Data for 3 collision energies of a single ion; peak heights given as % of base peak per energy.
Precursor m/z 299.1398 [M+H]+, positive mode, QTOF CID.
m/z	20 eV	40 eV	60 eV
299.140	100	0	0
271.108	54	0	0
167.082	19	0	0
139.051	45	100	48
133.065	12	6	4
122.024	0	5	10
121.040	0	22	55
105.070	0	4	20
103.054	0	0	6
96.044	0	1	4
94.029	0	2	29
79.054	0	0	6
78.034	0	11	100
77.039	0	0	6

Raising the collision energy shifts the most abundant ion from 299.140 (C17H19N2O3+) to 78.034 (C5H4N+).
Fragments	271.108 C15H15N2O3+, 167.082 C8H11N2O2+, 139.051 C6H7N2O2+, 133.065 C9H9O+, 122.024 C6H4NO2+, 121.040 C6H5N2O+, 105.070 C8H9+, 94.029 C5H4NO+
Formula	C17H18N2O3
Smiles	c1ccc2c(c1)OCCC2NC(=O)c1ccc(OCC)nc1
